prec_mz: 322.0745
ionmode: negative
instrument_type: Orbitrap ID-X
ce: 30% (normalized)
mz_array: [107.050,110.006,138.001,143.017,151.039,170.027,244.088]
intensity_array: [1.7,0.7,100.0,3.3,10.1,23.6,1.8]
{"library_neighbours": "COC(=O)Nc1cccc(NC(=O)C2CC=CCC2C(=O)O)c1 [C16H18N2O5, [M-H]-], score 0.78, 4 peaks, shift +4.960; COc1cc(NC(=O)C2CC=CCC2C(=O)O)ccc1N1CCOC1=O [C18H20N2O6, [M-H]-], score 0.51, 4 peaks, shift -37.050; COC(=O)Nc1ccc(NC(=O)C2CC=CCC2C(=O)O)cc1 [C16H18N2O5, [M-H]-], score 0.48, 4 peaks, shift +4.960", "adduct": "[M-H]-", "formula": "C15H17NO5S", "precursor_ion": "C15H16NO5S-", "fragments": "170.027 C7H8NO2S-; 151.039 C8H7O3-; 143.017 C6H7O2S-; 138.001 C6H4NOS-", "groups": "carboxylic acid, ester, amide, methoxy, thiophene", "smiles": "COC(=O)c1cc(C)sc1NC(=O)C1CC=CCC1C(=O)O"}
